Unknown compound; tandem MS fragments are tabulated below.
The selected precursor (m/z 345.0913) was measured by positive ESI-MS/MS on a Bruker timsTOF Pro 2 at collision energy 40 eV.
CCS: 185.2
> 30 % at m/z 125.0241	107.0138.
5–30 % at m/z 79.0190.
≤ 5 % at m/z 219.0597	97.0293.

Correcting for [M+H]+, the parent compound comes out at 345.0913 - 1.0073 = 344.0840 Da.
105 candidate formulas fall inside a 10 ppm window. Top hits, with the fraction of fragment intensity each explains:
C13H19ClF2O6 +0.6 ppm, 100%
C10H16N8O2S2 +0.8 ppm, 100%
C14H14F6O3 -2.0 ppm, 100%
C22H13FO3 -2.5 ppm, 100%
C17H16N2O4S +2.7 ppm, 100%
Both C17H16N2O4S and C14H14F6O3 annotate the same product ions, yet the formula is C17H16N2O4S (+2.7 ppm, RDBE 11).
Fragment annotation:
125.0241 C6H5O3+, loss of C11H12N2OS
107.0138 C6H3O2+, loss of C11H14N2O2S
79.0190 C5H3O+, loss of C12H14N2O3S
Matched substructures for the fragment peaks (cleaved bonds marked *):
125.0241 *Cc1cc(C(=O)O)co1
107.0138 *Cc1cc(C(*)=O)co1
79.0190 *Cc1cc(*)co1
The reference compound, CC1CCc2c(sc3ncn(Cc4cc(C(=O)O)co4)c(=O)c23)C1, has the formula C17H16N2O4S.
